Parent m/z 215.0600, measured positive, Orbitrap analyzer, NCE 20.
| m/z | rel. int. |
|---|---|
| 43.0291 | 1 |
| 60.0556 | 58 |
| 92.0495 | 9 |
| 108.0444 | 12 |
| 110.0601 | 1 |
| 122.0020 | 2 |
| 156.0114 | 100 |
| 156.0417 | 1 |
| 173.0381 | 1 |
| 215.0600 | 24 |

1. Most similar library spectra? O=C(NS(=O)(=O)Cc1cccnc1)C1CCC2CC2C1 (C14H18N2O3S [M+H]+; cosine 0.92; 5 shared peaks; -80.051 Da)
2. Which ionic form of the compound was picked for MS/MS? [M+H]+
3. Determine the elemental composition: C7H10N4O2S
4. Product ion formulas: 156.0114 C6H6NO2S+; 92.0495 C6H6N+; 60.0556 CH6N3+
5. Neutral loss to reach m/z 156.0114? CH5N3
6. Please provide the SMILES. NC(N)=NS(=O)(=O)c1ccc(N)cc1
7. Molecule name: sulfaguanidine
